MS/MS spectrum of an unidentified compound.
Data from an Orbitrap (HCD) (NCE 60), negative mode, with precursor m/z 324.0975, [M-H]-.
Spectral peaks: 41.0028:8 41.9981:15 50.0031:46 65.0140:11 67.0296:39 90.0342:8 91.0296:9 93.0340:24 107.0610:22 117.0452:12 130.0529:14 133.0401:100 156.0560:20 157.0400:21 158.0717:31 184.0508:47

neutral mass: 325.1063
precursor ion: C17H14N3O4-
fragments: 184.0508 C10H6N3O-, 158.0717 C9H8N3-, 93.0340 C6H5O-, 67.0296 C3H3N2-, 50.0031 C3N-
diagnostic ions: 41.9981 = cyanate
formula: C17H15N3O4
smiles: Cc1ccc(CC(=O)Nc2cccc(-n3ccc(C(=O)O)n3)c2)o1
